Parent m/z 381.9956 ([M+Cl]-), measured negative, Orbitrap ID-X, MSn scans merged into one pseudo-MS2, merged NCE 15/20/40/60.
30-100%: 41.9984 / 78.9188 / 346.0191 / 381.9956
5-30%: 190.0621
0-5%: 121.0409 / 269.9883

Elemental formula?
C15H14BrN3O2
Precursor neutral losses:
ClH (hydrogen chloride) to 346.0191
Compute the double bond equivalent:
10
Structure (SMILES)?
O=C(NCCNC(=O)c1ccccc1Br)c1ccncc1
